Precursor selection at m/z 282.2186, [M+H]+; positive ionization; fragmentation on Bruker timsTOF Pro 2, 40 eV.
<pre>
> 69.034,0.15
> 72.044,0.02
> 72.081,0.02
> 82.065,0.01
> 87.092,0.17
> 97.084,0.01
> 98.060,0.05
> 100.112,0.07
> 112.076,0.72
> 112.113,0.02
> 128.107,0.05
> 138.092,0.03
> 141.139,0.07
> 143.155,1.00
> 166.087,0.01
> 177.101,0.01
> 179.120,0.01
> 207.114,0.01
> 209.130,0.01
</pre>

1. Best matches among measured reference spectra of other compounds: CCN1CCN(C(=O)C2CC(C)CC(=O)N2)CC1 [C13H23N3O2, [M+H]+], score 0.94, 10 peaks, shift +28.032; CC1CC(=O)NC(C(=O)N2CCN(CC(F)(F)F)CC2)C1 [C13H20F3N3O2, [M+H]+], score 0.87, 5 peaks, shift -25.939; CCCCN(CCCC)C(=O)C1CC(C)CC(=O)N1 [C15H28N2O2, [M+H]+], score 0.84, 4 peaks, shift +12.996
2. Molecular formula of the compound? C15H27N3O2
3. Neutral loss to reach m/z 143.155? C7H9NO2
4. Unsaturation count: 4
5. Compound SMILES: CC(C)CN1CCN(C(=O)C2CC(C)CC(=O)N2)CC1
